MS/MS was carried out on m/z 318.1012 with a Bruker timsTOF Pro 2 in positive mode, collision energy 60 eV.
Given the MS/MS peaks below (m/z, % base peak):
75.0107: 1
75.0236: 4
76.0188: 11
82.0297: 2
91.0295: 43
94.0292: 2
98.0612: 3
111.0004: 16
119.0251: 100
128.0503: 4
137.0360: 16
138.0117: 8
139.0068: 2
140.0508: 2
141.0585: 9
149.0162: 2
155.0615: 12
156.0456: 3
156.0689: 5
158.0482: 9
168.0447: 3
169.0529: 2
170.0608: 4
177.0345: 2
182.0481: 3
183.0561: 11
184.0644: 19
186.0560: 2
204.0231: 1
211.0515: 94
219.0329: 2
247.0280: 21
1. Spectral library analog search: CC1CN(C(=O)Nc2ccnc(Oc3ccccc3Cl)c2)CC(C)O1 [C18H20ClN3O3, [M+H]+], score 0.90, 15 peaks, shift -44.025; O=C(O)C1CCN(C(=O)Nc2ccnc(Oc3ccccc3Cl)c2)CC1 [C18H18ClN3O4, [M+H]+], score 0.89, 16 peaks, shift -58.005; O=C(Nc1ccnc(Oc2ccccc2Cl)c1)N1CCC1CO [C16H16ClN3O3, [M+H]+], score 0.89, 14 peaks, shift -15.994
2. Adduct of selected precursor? [M+H]+
3. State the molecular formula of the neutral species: C16H16ClN3O2
4. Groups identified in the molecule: urea; benzene ring; pyridine; pyrrolidine; aryl chloride
5. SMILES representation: C1CCN(C(=O)Nc2ccnc(Oc3ccccc3Cl)c2)C1
